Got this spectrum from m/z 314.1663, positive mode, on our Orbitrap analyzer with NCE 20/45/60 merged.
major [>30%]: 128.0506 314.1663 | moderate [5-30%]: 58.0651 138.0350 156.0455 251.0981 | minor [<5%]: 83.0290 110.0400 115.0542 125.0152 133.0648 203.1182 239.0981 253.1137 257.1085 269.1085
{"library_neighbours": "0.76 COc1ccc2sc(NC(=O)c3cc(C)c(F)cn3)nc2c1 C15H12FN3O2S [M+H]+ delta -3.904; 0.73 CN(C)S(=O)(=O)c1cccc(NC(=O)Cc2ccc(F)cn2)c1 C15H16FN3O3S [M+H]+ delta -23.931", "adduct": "[M+H]+", "candidate_formulas": "C18H20FN3O (-0.1 ppm), C12H28ClN3O2S (-0.2 ppm), C10H24FN5O3S (+2.0 ppm), C9H23N5O7 (-2.3 ppm), C13H20F5N3 (+4.1 ppm); 13 CHNOPSFCl formulas within 5 ppm", "formula": "C18H20FN3O", "neutral_losses": "C2H7N (dimethylamine or ethylamine) to 269.1085", "smiles": "CCN1CCc2c(cccc2NC(=O)c2ccc(F)c(C)n2)C1"}
